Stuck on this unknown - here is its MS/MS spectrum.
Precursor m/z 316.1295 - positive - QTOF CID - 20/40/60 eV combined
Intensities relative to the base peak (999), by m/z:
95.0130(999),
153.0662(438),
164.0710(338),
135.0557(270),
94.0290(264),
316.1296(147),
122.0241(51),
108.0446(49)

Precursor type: [M+H]+
Which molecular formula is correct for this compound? C16H17N3O4
Candidate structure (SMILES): CNC(=O)c1cc(OC2CCN(C(=O)c3ccco3)C2)ccn1
